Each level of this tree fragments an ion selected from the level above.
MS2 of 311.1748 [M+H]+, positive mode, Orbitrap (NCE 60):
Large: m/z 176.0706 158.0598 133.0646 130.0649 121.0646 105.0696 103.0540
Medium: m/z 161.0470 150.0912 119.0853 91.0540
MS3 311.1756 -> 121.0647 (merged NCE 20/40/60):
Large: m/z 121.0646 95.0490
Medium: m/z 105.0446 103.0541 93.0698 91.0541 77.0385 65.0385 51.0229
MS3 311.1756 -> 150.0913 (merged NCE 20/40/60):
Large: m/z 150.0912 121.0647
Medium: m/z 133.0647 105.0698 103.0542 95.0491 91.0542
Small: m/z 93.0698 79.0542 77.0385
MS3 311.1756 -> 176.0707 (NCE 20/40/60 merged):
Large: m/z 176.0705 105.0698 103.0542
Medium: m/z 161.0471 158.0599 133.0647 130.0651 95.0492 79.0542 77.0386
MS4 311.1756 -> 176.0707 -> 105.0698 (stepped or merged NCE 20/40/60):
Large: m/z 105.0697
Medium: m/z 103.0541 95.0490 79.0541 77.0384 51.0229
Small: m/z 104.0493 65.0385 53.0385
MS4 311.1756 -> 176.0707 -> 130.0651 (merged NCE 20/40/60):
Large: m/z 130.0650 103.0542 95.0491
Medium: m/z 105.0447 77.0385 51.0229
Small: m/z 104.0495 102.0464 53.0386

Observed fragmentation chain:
C19H23N2O2+ -(C11H14N2O)-> C8H9O+
C19H23N2O2+ -(C10H11NO)-> C9H12NO+
C19H23N2O2+ -(C9H13N)-> C10H10NO2+ -(C2HNO2)-> C8H9+
C19H23N2O2+ -(C9H13N)-> C10H10NO2+ -(CH2O2)-> C9H8N+
1. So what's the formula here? C19H22N2O2
2. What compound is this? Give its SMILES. Cc1cccc(CCNC(=O)N2CCc3ccc(O)cc3C2)c1
